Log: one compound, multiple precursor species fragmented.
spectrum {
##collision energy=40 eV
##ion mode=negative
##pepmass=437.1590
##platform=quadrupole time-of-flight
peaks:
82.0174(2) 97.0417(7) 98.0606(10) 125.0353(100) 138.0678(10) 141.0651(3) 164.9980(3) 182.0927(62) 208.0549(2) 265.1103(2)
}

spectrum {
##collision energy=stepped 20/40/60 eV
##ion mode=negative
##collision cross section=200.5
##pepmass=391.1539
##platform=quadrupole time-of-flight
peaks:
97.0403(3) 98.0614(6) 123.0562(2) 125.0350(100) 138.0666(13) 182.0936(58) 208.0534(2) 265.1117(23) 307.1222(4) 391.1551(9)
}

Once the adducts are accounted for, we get 392.1608 from 437.1590 as [M+HCOO]-; 392.1612 from 391.1539 as [M-H]-.
Q: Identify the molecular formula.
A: C19H25ClN4O3
Q: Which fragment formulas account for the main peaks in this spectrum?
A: from the [M-H]- precursor, 265.1117 C14H18ClN2O-, 182.0936 C8H12N3O2-, 138.0666 C6H8N3O-, 125.0350 C5H5N2O2-, 98.0614 C5H8NO-
Q: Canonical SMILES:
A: Cc1noc(C2CN(C(=O)NC(c3ccccc3Cl)C(C)C)CC(C)O2)n1
